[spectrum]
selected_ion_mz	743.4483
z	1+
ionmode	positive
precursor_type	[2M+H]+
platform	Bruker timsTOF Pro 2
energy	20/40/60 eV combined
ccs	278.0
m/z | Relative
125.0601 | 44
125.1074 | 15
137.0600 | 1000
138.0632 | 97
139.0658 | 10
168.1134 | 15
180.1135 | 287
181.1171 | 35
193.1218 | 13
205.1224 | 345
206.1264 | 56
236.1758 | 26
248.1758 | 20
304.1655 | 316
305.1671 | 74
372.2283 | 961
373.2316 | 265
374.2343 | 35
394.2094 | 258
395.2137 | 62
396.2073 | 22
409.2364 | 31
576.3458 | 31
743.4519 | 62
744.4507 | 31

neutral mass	371.2209
precursor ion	C42H59N6O6+
fragments	372.2283 C21H30N3O3+, 304.1655 C16H22N3O3+, 205.1224 C13H17O2+, 180.1135 C9H14N3O+, 137.0600 C8H9O2+, 125.0601 C7H9O2+
formula	C21H29N3O3
rdbe	9
groups	methoxy; nitrile; urea; benzene ring
smiles	COc1cc(CNC(=O)NC2CCCCC2C#N)ccc1OC1CCCC1
